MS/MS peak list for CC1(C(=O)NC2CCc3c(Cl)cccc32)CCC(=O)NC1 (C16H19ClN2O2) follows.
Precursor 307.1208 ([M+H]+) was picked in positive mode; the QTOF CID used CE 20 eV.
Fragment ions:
- >30%: 157.098	151.032
- 5-30%: 112.076	128.072
- <5%: 140.071
Ion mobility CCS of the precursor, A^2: 176.1
